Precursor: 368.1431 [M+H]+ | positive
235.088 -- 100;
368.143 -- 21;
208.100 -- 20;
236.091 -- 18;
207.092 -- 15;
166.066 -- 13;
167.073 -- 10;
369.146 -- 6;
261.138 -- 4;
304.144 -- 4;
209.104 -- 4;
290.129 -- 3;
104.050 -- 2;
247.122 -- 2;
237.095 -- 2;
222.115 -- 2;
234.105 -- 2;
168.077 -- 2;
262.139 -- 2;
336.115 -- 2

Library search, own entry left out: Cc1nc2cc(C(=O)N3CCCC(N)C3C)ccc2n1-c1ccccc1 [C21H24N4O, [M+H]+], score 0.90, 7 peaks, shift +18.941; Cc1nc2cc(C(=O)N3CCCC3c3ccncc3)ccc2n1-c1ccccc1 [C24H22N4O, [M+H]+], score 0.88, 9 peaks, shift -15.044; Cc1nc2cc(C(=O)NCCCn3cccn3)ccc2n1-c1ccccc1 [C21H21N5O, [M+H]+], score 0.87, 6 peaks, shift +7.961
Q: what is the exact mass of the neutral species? 367.1354
Which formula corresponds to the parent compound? C20H21N3O2S
Give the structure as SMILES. Cc1nc2cc(C(=O)NCC3(S(C)=O)CC3)ccc2n1-c1ccccc1
Instrument: Bruker timsTOF Pro 2
Collision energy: 20/40/60 eV combined
CCS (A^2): 195.8
